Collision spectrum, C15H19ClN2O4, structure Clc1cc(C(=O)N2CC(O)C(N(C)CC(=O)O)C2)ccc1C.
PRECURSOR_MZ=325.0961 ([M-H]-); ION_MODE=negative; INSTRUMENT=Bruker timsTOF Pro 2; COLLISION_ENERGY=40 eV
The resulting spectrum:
210.033|100
84.009|24
182.037|16
146.061|15
125.016|9
181.006|7
88.041|6
218.038|5
169.005|4
153.011|4
192.022|3
183.022|3
180.022|3
263.096|3
167.028|2
208.053|2
114.055|2
CCS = 184.3
